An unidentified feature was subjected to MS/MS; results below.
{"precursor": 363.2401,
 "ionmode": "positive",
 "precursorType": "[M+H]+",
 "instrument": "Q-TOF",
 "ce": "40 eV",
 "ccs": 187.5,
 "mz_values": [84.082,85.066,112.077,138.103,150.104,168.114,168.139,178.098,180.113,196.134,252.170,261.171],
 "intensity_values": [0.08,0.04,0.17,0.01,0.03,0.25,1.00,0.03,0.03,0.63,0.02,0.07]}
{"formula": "C19H30N4O3", "name": "1-(2,2-dimethylpropanoyl)-N-[5-(oxan-4-yl)-1H-pyrazol-3-yl]piperidine-3-carboxamide", "smiles": "CC(C)(C)C(=O)N1CCCC(C(=O)Nc2cc(C3CCOCC3)[nH]n2)C1"}
